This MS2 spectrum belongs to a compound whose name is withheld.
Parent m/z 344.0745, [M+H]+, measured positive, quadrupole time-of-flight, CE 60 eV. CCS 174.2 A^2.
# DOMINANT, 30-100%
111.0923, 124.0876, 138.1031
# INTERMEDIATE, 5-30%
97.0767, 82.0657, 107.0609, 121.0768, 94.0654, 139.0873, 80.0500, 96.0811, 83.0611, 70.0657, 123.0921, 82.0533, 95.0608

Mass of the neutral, [M+H]+ basis: 344.0745 - 1.0073 = 343.0672 Da
Neutral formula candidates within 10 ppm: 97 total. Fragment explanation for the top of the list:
C14H13N7S2 -0.5 ppm, 100%
C10H10FN7O6 -1.3 ppm, 100%
C11H14N5O6P -2.8 ppm, 100%
C12H14ClN5O5 -3.3 ppm, 100%
C13H17N3O4S2 +3.4 ppm, 100%
Fragment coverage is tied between C13H17N3O4S2 and C14H13N7S2; the assignment is C13H17N3O4S2 (+3.4 ppm, RDBE 7).
Key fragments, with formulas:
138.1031 C7H12N3+, loss of C6H6O4S2
124.0876 C6H10N3+, loss of C7H8O4S2
111.0923 C6H11N2+, loss of C7H7NO4S2
107.0609 C6H7N2+, loss of C7H11NO4S2
97.0767 C5H9N2+, loss of C8H9NO4S2
Fragment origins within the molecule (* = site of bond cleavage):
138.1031 *NC(*)c1c(C)nn(C)c1C
111.0923 *c1c(C)nn(C)c1C
107.0609 *c1c(C)nn(C)c1C
Match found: C13H17N3O4S2 / n1c(C)c(C(NS(=O)(=O)c2sccc2C)C(=O)O)c(C)n1C
Stereochemistry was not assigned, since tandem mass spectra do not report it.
